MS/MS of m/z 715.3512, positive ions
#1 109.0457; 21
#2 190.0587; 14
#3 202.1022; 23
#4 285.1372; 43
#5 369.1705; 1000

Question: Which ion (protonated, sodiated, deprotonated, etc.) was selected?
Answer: [2M+Na]+
Question: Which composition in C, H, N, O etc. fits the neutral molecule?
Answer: C18H23FN4O2
Question: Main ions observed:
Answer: 285.1372 C15H19FN2NaO+
Question: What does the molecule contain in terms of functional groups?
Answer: urea; benzene ring; aryl fluoride
Question: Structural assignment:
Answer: CCC(NC(=O)N(Cc1ccccc1F)C1CCC1)c1noc(C)n1
Question: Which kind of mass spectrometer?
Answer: Bruker timsTOF Pro 2
Question: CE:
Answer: 20/40/60 eV combined
Question: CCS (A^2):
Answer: 262.6
